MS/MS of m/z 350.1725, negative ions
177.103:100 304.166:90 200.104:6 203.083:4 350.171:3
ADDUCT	[M+HCOO]-
FORMULA	C16H23N3O3
FRAGMENTS	304.166 C16H22N3O3-; 203.083 C11H11N2O2-; 200.104 C8H14N3O3-; 177.103 C10H13N2O-
SMILES	O=C(CNC(=O)NCC1CCCO1)NCCc1ccccc1
NAME	2-({[(oxolan-2-yl)methyl]carbamoyl}amino)-N-(2-phenylethyl)acetamide
INSTRUMENT	Bruker timsTOF Pro 2
COLLISION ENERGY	20 eV
CCS	186.5
